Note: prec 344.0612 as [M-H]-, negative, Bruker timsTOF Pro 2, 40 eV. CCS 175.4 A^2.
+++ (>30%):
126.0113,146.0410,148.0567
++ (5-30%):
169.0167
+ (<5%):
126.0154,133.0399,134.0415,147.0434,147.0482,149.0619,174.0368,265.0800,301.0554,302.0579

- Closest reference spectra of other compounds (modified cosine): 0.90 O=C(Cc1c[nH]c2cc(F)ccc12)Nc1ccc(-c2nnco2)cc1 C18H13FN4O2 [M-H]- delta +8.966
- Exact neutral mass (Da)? 345.0680
- Possible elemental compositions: C10H12F5N5OS (+0.6 ppm), C17H13ClFN3O2 (+1.3 ppm), C9H10F2N9O2P (+6.3 ppm), C12H16ClN5O3S (+6.5 ppm), C12H19ClF2NO4P (-6.8 ppm); 93 CHNOPSFCl formulas within 10 ppm
- What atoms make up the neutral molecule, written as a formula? C17H13ClFN3O2
- Annotated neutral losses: CHNO (isocyanic acid) to 301.0554
- Assigned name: 2-chloro-5-[2-(6-fluoro-1H-indol-3-yl)acetamido]benzamide
- Enter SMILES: NC(=O)c1cc(NC(=O)Cc2c[nH]c3cc(F)ccc23)ccc1Cl
